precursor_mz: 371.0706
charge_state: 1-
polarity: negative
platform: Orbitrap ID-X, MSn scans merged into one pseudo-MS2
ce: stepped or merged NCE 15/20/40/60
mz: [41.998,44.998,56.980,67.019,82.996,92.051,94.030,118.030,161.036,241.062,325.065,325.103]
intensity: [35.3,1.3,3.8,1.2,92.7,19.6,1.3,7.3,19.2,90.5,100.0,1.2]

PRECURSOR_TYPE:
[M+HCOO]-
Neutral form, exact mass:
326.0725
Formulas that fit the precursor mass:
C17H14N2O3S (-0.4 ppm), C12H15ClN6OS (+2.3 ppm), C18H7FN6 (+2.4 ppm), C12H9F3N6O2 (-4.6 ppm); 43 CHNOPSFCl formulas within 5 ppm
Based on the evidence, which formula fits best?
C17H14N2O3S
Which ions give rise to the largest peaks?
325.065 C17H13N2O3S-; 241.062 C13H9N2O3-; 92.051 C6H6N-; 82.996 C4H3S-; 41.998 CNO-
Which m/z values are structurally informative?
41.998 = cyanate
Notes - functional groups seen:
amide; benzene ring; furan; thiophene
Give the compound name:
N-(3-{[(2-furylmethyl)amino]carbonyl}phenyl)-2-thiophenecarboxamide
Structure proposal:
O=C(NCc1ccco1)c1cccc(NC(=O)c2cccs2)c1
